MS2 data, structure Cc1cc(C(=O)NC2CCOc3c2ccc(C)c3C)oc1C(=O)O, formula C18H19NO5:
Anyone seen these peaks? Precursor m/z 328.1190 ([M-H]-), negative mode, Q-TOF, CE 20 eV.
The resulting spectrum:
284.1292	999	C17H18NO3-
124.0402	353	C6H6NO2-
123.0330	287	C6H5NO2-
228.1035	119	C14H14NO2-
256.0985	68	C15H14NO3-
256.1339	59	C16H18NO2-
200.0709	52
212.1080	49	C14H14NO-
Collision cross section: 192.7
